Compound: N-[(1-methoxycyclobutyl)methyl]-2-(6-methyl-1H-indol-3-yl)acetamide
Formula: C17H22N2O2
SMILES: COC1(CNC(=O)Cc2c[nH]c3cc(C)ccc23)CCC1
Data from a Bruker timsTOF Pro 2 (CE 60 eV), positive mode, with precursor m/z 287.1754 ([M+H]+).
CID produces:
# +++ above 30% of base peak
144.0814
# ++ 5-30%
91.0546 115.0548 117.0702 129.0577 142.0655 143.0734
# + below 5%
84.0812 117.0570 127.0544 128.0502
CCS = 169.6
